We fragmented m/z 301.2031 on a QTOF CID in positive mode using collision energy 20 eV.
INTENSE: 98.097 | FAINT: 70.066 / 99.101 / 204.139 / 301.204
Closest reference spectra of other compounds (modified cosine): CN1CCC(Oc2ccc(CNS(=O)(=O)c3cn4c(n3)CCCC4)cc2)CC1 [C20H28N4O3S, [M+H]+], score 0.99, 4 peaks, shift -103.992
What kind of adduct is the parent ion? [M+H]+
Formula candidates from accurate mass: C14H25FN4O2 (-1.1 ppm), C17H24N4O (+2.7 ppm), C15H29N2O2P (-2.8 ppm), C11H26F2N4O3 (-4.9 ppm), C16H28O5 (+7.2 ppm); 11 CHNOPSFCl formulas within 10 ppm
Determine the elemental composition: C17H24N4O
Give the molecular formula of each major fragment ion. 98.097 C6H12N+
Resolved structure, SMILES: CN1CCC(Oc2ccc(CNCc3ncc[nH]3)cc2)CC1
What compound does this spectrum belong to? [(1H-imidazol-2-yl)methyl]({4-[(1-methylpiperidin-4-yl)oxy]phenyl}methyl)amine
